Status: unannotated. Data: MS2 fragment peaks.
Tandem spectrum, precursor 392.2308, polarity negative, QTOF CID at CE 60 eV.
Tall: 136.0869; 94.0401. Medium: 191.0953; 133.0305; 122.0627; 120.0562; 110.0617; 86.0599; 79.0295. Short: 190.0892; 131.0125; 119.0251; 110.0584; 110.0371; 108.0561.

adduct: [M+HCOO]-
formula: C18H29N5O2
smiles: CC(C)Nc1nnccc1C(=O)N1CCCC(CNC(=O)C(C)C)C1
